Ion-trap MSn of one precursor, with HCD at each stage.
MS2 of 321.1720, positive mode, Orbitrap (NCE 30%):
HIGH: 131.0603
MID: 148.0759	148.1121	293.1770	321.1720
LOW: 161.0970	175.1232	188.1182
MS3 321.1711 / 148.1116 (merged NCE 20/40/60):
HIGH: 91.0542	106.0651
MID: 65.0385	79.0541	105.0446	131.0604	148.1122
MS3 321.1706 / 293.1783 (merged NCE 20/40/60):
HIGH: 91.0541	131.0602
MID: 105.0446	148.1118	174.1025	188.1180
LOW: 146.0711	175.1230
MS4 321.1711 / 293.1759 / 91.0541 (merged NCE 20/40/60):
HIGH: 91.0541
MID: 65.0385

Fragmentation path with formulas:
C19H21N4O+, minus C9H7N3O gives C10H14N+
C19H21N4O+, minus CO gives C18H21N4+, minus C11H14N4 gives C7H7+
{"adduct": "[M+H]+", "formula": "C19H20N4O", "smiles": "O=C1CN(Cc2cn3ccccc3n2)CCN1Cc1ccccc1"}
